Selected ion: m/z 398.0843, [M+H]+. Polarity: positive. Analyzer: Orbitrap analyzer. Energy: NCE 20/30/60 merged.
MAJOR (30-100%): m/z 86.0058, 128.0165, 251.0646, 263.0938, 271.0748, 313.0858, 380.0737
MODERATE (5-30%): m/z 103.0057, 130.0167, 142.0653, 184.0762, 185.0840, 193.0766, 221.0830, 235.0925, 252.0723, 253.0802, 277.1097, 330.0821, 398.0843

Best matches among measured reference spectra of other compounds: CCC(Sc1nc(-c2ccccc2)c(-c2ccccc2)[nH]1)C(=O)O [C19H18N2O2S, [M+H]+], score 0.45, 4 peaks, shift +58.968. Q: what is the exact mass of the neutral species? 397.0764. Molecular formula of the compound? C19H16ClN5OS. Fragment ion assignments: 380.0737 C19H15ClN5S+, 313.0858 C16H14ClN4O+, 271.0748 C14H12ClN4+, 128.0165 C5H6NOS+, 86.0058 C3H4NS+. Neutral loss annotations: H2O (water) to 380.0737. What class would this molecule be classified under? Organonitrogen compounds / Amines. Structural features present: alcohol; aniline nitrogen; benzene ring; thiazole; pyrimidine; aryl chloride; alkyne. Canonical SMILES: CC(O)(C#Cc1ccc2c(c1)N(c1nc(N)ncc1Cl)CC2)c1nccs1.
